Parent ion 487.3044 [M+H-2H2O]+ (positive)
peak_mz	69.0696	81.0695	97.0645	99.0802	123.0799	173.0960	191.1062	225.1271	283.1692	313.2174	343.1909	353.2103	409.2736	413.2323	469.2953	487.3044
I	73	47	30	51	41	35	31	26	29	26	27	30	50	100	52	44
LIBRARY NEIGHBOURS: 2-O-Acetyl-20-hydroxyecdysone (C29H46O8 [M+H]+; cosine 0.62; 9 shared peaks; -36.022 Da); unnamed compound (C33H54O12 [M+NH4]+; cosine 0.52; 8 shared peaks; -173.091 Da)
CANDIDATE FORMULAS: C24H46F4O7 (+0.5 ppm), C29H46O8 (-1.9 ppm), C22H46N6O6S (-3.3 ppm), C25H50N2O5S2 (+4.1 ppm), C30H42N4O4 (-4.5 ppm); 72 CHNOPSFCl formulas within 5 ppm
FORMULA: C29H46O8
FRAGMENTS: 469.2953 C29H41O5+; 413.2323 C25H33O5+; 409.2736 C27H37O3+; 99.0802 C6H11O+; 69.0696 C5H9+
DIAGNOSTIC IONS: 69.0696 = prenyl cation
NAME: 3-O-Acetyl-20-hydroxyecdysone
SMILES: C1(=O)C=C2C(CCC3(C)C(C(C)(O)C(O)CCC(C)(C)O)CCC23O)C2(C)CC(O)C(OC(C)=O)CC12
MAIN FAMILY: Asteraceae
INSTRUMENT: Orbitrap ID-X
COLLISION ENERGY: stepped or merged NCE 20/30/60
